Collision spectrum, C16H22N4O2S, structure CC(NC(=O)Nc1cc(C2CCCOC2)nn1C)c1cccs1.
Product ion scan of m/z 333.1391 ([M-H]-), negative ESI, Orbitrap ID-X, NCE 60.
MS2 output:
moz = { 165.0900, 180.1135, 178.0979, 148.0874 };
RelativeIntensity = { 999, 505, 172, 36 };
assignment = ["C8H11N3O-", "C9H14N3O-", "C9H12N3O-", "C8H10N3-"]
